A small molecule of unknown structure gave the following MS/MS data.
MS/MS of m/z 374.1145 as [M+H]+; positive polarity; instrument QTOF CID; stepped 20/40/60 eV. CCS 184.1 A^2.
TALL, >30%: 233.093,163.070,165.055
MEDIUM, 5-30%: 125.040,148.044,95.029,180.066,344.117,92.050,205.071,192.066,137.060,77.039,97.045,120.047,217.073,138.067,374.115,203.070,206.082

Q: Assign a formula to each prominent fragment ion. 137.060 C8H9O2+, 125.040 C7H6FO+, 97.045 C6H6F+, 95.029 C6H4F+, 77.039 C6H5+
Proposed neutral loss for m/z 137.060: C10H8FN3O3
What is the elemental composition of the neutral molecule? C18H16FN3O5
Identify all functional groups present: amide; methoxy; benzene ring; aryl fluoride
Enter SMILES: COc1cc(-c2nonc2NC(=O)COc2ccc(F)cc2)ccc1OC
